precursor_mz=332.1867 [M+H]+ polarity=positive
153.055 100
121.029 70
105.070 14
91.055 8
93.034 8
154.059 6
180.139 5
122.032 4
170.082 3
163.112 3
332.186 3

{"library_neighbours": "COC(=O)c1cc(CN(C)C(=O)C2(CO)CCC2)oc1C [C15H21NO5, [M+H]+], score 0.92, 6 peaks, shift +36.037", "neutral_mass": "331.1784", "formula": "C19H25NO4", "fragments": "180.139 C11H18NO+, 170.082 C8H12NO3+, 163.112 C11H15O+, 153.055 C8H9O3+, 121.029 C7H5O2+, 105.070 C8H9+, 93.034 C6H5O+, 91.055 C7H7+", "smiles": "c1c(CNC(c2ccccc2)C(C)(C)CO)oc(C)c1C(=O)OC", "instrument": "Bruker timsTOF Pro 2", "collision_energy": "stepped 20/40/60 eV", "ccs": "183.6"}
